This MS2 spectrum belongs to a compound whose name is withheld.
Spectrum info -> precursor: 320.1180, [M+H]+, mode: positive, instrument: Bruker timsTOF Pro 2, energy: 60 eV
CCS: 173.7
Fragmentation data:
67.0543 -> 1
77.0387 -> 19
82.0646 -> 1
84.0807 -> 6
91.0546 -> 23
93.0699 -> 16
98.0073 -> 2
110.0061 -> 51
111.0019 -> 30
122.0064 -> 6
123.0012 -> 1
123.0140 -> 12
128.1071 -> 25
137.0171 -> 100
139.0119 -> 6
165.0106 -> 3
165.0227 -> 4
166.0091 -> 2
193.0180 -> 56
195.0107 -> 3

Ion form [M+H]+; neutral M computed as 320.1180 - 1.0073 = 319.1107.
Note: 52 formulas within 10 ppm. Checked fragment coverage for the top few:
C14H17N5O2S +1.3 ppm, 100%
C11H18FN5O3S -2.2 ppm, 84%
C12H22N3O3PS -3.8 ppm, 82%
C9H18ClN9S +4.0 ppm, 91%
Top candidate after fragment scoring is C14H17N5O2S at +1.3 ppm with RDBE 9.
Assigned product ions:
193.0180 C7H5N4OS+, loss of C7H13NO
165.0227 C6H5N4S+, loss of C8H13NO2
128.1071 C7H14NO+, loss of C7H4N4OS
93.0699 C7H9+, loss of C7H9N5O2S
91.0546 C7H7+, loss of C7H11N5O2S
84.0807 C5H10N+, loss of C9H8N4O2S; tetrahydropyridinium (piperidine type)
77.0387 C6H5+, loss of C8H13N5O2S
Answer: 3-hydroxy-N-[3-(1,3-thiazol-2-yl)-1H-pyrazol-4-yl]-8-azabicyclo[3.2.1]octane-8-carboxamide; C14H17N5O2S; O=C(Nc1c[nH]nc1-c1nccs1)N1C2CCC1CC(O)C2
